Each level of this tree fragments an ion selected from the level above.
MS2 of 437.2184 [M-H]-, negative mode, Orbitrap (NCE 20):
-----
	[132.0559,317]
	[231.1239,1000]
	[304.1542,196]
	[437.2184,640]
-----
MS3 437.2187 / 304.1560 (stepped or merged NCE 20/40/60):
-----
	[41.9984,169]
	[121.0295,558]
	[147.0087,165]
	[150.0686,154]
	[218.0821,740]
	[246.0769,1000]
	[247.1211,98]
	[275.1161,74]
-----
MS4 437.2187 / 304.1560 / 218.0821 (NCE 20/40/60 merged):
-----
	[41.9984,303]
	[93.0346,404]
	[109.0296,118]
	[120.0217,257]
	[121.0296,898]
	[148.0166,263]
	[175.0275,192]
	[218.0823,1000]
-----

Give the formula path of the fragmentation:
C24H29N4O4-, minus C7H7N3 gives C17H22NO4-
FORMULA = C24H30N4O4
SMILES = CCCC(NC(=O)Cc1ccc(OCC)c(OCC)c1)C(=O)Nc1nc2ccccc2[nH]1
NAME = N-(1H-1,3-BENZODIAZOL-2-YL)-2-[2-(3,4-DIETHOXYPHENYL)ACETAMIDO]PENTANAMIDE
